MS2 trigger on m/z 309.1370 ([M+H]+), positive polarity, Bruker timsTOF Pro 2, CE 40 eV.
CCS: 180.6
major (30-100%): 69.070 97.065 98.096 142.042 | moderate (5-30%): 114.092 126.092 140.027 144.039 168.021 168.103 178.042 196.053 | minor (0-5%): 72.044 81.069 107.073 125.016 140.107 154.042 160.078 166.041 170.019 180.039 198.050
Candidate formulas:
C16H21ClN2O2 (+1.8 ppm), C14H20N4O2S (-3.2 ppm), C14H26ClO3P (-3.5 ppm), C22H16N2 (-5.3 ppm), C12H25N2O3PS (-8.5 ppm); 37 CHNOPSFCl formulas within 10 ppm
Write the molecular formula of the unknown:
C16H21ClN2O2
Major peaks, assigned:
168.103 C9H14NO2+, 142.042 C7H9ClN+, 140.027 C7H7ClN+, 126.092 C7H12NO+, 114.092 C6H12NO+, 98.096 C6H12N+, 97.065 C6H9O+, 69.070 C5H9+
Deduced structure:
Cc1ccc(NC(=O)CCNC(=O)C2CCCC2)cc1Cl
